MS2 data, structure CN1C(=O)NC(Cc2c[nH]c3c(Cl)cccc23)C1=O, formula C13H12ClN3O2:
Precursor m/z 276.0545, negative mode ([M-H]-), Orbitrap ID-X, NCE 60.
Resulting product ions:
113.035 (47, C4H5N2O2-), 85.040 (4, C3H5N2O-), 41.998 (100, CNO-)
